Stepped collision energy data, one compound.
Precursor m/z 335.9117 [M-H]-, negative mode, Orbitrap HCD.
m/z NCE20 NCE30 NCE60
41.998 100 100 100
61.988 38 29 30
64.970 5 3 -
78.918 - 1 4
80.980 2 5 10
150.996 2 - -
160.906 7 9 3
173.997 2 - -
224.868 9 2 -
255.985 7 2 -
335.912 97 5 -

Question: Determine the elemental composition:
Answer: C8H8BrN3O3S2
Question: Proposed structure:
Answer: Cc1noc(CNS(=O)(=O)c2ccc(Br)s2)n1
